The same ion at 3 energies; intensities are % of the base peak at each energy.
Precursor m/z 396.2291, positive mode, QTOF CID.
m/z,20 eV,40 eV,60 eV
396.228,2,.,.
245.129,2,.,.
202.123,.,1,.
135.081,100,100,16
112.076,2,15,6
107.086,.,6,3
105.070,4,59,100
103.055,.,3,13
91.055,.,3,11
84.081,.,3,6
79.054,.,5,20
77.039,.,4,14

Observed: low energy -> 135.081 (C9H11O+) base peak; high energy -> 105.070 (C8H9+) base peak.
Which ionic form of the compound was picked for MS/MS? [M+H]+
Chemical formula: C23H29N3O3
Q: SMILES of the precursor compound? COc1cc(C)ccc1CNC(=O)N1CCC(C(=O)NCc2ccccc2)CC1
